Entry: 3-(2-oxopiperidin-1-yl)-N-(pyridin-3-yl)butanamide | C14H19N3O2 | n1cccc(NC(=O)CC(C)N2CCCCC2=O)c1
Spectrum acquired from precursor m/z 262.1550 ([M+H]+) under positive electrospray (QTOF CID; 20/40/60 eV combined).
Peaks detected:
mass | I(rel)
68.0499 | 3
69.0339 | 7
70.0651 | 3
78.0340 | 3
82.0651 | 3
95.0606 | 50
96.0446 | 4
98.0965 | 26
100.0759 | 55
121.0394 | 3
126.0916 | 80
163.0872 | 40
168.1022 | 100
262.1559 | 9
Ion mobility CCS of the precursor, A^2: 163.1
